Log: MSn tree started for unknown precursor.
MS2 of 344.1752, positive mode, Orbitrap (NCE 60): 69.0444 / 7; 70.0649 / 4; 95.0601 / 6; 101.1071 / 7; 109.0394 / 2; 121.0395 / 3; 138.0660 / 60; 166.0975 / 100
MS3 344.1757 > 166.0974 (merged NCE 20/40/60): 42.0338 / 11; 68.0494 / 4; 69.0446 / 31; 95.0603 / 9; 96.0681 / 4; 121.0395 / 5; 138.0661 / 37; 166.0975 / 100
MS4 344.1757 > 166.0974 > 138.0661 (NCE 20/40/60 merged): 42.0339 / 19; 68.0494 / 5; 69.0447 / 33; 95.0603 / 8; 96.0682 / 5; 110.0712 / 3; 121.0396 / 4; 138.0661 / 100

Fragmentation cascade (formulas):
C14H26N5O3S+ -(C6H14N2O2S)-> C8H12N3O+ -(C2H4)-> C6H8N3O+
Adduct:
[M+H]+
Which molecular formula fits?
C14H25N5O3S
Top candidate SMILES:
CCn1nc(C)c(NC(=O)N2CCCN(S(C)(=O)=O)CC2)c1C
